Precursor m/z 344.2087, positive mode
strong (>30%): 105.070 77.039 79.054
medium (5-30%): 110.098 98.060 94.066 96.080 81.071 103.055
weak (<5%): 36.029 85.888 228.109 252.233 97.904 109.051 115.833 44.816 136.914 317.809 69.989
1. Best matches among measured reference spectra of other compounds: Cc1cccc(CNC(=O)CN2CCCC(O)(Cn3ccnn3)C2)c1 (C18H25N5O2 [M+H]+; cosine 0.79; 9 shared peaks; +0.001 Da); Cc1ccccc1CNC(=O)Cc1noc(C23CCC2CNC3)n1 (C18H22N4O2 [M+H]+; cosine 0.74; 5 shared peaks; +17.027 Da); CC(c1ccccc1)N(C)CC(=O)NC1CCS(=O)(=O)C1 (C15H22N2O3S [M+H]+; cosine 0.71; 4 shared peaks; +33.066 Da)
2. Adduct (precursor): [M+H]+
3. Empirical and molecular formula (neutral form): C18H25N5O2
4. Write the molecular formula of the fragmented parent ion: C18H26N5O2+
5. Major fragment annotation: 110.098 C7H12N+, 105.070 C8H9+, 98.060 C5H8NO+, 96.080 C6H10N+, 94.066 C6H8N+, 81.071 C6H9+, 79.054 C6H7+, 77.039 C6H5+
6. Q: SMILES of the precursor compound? Cc1ccc(CNC(=O)CN2CCCC(O)(Cn3ccnn3)C2)cc1
7. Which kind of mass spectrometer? Bruker timsTOF Pro 2
8. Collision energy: 60 eV
9. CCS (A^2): 187.6
